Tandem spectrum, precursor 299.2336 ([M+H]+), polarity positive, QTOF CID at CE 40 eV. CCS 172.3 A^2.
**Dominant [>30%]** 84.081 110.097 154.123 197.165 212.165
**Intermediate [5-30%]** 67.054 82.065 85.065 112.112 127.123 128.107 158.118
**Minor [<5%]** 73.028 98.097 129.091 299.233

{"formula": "C16H30N2O3", "groups": "amide, tertiary amine, piperidine", "smiles": "CC(C)C(=O)NC1CCCN(CCOCC2CCCO2)C1"}
